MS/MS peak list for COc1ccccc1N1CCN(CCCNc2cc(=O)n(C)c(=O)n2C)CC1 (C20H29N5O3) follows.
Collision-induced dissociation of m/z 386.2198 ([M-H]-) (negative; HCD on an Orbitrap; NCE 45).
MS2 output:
mz=386.219 | int=35
mz=329.197 | int=22
mz=272.176 | int=16
mz=237.134 | int=47
mz=217.134 | int=42
mz=180.077 | int=100
mz=177.103 | int=16
mz=154.061 | int=22
mz=134.060 | int=50
mz=97.040 | int=15
mz=87.056 | int=10
mz=54.034 | int=79
mz=41.003 | int=9
